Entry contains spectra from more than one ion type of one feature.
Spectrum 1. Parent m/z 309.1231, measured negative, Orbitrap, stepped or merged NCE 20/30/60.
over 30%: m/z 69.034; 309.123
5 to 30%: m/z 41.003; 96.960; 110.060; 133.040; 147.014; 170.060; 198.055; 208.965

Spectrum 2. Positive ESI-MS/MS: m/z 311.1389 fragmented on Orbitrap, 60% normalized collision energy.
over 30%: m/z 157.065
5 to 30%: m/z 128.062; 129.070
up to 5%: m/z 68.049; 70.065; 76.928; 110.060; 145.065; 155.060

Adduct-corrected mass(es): 310.1304 from 309.1231 as [M-H]-, 310.1316 from 311.1389 as [M+H]+.
What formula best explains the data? C18H18N2O3. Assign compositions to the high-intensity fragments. from the [M-H]- precursor, 198.055 C12H8NO2-; 170.060 C11H8NO-; 133.040 C7H5N2O-; 110.060 C6H8NO-; 69.034 C4H5O-. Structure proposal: Cc1noc(C)c1CC(=O)NCc1ccc(-c2ccoc2)cc1.
